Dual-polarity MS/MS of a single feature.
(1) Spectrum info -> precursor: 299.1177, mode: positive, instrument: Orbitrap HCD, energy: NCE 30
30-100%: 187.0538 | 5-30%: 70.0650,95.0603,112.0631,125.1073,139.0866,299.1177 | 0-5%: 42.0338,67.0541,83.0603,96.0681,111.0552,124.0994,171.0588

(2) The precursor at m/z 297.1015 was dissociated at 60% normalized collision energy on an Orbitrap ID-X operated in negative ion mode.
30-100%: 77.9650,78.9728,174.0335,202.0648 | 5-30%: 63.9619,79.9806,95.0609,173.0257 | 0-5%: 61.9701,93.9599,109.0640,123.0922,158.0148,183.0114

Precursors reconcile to 298.1104 from 299.1177 as [M+H]+, 298.1088 from 297.1015 as [M-H]-.
MolecularFormula:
C12H18N4O3S
Key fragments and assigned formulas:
from the [M+H]+ precursor, 187.0538 C7H11N2O2S+; 125.1073 C7H13N2+; 112.0631 C5H8N2O+; 95.0603 C5H7N2+; 70.0650 C4H8N+
Annotation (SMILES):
CCn1nc(C)c(S(=O)(=O)NCCc2cnoc2)c1C
